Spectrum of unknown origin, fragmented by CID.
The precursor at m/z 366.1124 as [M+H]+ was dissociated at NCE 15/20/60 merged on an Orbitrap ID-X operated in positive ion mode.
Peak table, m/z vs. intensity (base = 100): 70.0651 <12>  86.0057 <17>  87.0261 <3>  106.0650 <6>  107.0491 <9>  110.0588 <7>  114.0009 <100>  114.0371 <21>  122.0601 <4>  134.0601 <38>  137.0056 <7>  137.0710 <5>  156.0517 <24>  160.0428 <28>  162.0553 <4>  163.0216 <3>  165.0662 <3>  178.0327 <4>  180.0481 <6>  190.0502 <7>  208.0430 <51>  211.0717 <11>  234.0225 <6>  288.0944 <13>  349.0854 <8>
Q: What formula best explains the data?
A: C16H19N3O5S
Q: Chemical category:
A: Organoheterocyclic compounds > Lactams > Beta lactams
Q: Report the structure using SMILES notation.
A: NC(C(=O)NC1C(=O)N2C1SC(C)(C)C2C(=O)O)c1ccc(O)cc1
Q: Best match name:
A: amoxicillin
Q: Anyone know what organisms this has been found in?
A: Podophyllum peltatum, Arundo donax
